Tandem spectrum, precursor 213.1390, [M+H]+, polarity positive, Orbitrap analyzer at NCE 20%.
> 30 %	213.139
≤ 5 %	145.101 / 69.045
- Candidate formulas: C14H16N2 (+1.8 ppm), C11H17FN2O (-3.6 ppm)
- What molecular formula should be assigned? C14H16N2
- Assigned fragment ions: 145.101 C11H13+, 69.045 C3H5N2+
- Precursor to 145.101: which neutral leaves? C3H4N2
- Classification: Benzenoids / Indanes
- Annotation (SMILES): CCC1(c2cnc[nH]2)Cc2ccccc2C1
- Name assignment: Atipamezole
